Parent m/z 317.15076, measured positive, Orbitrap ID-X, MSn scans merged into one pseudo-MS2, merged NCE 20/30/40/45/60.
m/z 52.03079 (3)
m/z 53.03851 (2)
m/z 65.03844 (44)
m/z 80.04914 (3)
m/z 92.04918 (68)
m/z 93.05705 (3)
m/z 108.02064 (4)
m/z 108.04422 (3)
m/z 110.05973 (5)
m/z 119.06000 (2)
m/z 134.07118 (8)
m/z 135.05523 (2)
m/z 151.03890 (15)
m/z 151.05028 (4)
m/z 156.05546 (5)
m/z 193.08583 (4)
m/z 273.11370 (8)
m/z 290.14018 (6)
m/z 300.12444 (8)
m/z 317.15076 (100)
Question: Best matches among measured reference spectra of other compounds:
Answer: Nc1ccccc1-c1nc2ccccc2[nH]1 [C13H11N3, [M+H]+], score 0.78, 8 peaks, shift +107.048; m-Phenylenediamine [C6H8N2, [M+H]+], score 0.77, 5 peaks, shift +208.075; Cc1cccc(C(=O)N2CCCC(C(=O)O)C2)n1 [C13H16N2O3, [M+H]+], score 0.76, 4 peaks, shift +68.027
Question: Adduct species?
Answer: [M+H]+
Question: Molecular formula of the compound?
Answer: C18H16N6
Question: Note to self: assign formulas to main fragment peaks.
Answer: 300.12444 C18H14N5+; 92.04918 C6H6N+; 80.04914 C5H6N+
Question: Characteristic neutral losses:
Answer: H3N (ammonia) to 300.12444
Question: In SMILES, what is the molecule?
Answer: Cc1cccc(-n2ncc3c(NCc4cccnc4)ncnc32)c1
